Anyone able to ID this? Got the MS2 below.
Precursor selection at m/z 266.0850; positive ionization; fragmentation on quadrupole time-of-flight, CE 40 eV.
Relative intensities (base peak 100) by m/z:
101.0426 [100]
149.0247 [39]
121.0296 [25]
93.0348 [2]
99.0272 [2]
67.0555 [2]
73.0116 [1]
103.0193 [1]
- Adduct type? [M+H]+
- Interpret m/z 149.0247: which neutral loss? C5H11NS
- Formula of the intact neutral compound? C13H15NO3S
- Translate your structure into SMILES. O=C(O)c1cccc(C(=O)NCC2CCCS2)c1
